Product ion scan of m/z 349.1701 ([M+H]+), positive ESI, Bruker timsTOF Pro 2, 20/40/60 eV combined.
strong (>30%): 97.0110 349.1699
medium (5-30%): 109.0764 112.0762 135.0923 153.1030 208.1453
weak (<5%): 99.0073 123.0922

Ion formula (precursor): C17H25N4O2S+
Propose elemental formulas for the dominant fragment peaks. 153.1030 C8H13N2O+, 112.0762 C6H10NO+, 97.0110 C5H5S+
State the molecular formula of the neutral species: C17H24N4O2S
Rings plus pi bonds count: 8
Substructure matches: amide, tertiary amine, morpholine, thiophene, pyrazole
Please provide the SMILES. Cc1cc(C)n(CC2CN(CC(=O)NCc3cccs3)CCO2)n1
